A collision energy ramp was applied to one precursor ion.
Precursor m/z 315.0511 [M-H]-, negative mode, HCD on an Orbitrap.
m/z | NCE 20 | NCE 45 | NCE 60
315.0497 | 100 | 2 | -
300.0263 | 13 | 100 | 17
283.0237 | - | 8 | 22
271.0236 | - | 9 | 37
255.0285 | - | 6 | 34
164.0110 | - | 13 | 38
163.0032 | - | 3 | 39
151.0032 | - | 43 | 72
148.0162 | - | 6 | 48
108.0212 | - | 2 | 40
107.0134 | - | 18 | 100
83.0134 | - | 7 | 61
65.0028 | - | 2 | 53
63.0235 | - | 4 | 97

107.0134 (C6H3O2-) becomes the base peak at high energy, while 315.0497 (C16H11O7-) holds that role at low energy.
FORMULA: C16H12O7
SMILES: COc1cc(-c2oc3cc(O)cc(O)c3c(=O)c2O)ccc1O
NAME: Isorhamnetin
REPORTED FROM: Ginkgo biloba, Hippophae rhamnoides, Astragalus mongholicus and 142 more
